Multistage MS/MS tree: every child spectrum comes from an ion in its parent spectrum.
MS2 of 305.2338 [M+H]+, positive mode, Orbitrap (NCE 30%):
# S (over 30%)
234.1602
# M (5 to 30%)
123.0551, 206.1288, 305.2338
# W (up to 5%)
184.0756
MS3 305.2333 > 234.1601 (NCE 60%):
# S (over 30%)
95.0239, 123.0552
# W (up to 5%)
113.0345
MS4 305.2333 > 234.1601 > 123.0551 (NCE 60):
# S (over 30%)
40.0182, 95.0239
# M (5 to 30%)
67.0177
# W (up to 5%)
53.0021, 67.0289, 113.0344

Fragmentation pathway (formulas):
C17H29N4O+ -(C4H9N)-> C13H20N3O+ -(C7H13N)-> C6H7N2O+
FORMULA: C17H28N4O
SMILES: CCn1nccc1C(=O)N1CCCCC1CCN1CCCC1
NAME: 1-(1-ETHYL-1H-PYRAZOLE-5-CARBONYL)-2-[2-(PYRROLIDIN-1-YL)ETHYL]PIPERIDINE
